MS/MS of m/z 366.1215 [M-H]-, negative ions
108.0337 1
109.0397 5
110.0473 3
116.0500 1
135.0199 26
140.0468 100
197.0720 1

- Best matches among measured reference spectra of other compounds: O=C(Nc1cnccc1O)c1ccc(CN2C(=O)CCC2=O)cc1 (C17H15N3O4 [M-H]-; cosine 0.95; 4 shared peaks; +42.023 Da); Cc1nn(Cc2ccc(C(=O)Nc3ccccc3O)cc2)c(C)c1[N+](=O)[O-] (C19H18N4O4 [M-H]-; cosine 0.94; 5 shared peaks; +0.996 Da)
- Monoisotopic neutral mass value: 367.1281
- What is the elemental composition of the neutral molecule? C18H17N5O4
- Which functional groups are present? amide; nitro; benzene ring; pyridine; pyrazole
- Write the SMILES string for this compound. Cc1nn(Cc2ccc(C(=O)Nc3ncccc3O)cc2)c(C)c1[N+](=O)[O-]
- Which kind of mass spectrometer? Bruker timsTOF Pro 2
- Energy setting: 60 eV
- CCS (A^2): 195.5
